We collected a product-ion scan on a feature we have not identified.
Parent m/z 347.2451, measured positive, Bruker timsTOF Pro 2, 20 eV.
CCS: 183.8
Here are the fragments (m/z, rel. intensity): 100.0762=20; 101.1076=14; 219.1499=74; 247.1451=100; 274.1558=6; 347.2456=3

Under [M+H]+, neutral M equals 347.2451 - 1.0073 = 346.2378 Da.
Against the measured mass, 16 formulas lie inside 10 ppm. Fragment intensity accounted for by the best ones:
C12H30N10S +0.8 ppm, 53%
C19H30N4O2 +2.7 ppm, 100%
C9H28F2N10O2 +3.9 ppm, 56%
Scoring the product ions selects C19H30N4O2 (mass error +2.7 ppm, RDBE 7).
Given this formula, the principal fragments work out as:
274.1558 C15H20N3O2+, loss of C4H11N
247.1451 C14H19N2O2+, loss of C5H12N2
219.1499 C13H19N2O+, loss of C6H12N2O
101.1076 C5H13N2+, loss of C14H18N2O2
100.0762 C5H10NO+, loss of C14H21N3O
Bond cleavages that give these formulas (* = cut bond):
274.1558 *C(=O)NC(Cc1ccccc1)C(=O)N1CCN(C)CC1
247.1451 *C(=O)C(Cc1ccccc1)NC(=O)N(C)C(C)C
219.1499 *C(Cc1ccccc1)NC(=O)N(C)C(C)C
101.1076 *N1CCN(C)CC1
So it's CC(C)N(C)C(=O)NC(Cc1ccccc1)C(=O)N1CCN(C)CC1, which fits C19H30N4O2.
